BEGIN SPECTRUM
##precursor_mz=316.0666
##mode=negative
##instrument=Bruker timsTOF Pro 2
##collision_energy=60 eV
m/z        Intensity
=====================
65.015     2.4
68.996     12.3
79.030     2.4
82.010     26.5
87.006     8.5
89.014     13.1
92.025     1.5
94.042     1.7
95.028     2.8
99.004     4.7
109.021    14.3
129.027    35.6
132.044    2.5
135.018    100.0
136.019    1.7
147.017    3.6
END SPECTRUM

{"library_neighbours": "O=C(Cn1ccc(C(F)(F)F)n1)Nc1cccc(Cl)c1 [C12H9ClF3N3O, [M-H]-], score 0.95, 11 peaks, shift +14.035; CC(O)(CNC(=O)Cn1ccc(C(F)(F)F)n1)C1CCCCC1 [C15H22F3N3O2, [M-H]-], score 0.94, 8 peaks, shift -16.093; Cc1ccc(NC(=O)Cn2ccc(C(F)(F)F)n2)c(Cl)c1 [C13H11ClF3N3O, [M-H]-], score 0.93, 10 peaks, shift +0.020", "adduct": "[M-H]-", "formula": "C11H10F3N5O3", "smiles": "O=C(O)Cn1cc(NC(=O)Cn2ccc(C(F)(F)F)n2)cn1"}
